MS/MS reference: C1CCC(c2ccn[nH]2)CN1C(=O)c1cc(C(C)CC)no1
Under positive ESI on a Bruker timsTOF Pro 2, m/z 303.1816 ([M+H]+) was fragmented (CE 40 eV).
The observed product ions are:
strong (>30%): 81.045 135.092 152.119
medium (5-30%): 68.013 123.092 133.077 161.071 178.098
Ion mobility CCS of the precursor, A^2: 177.7
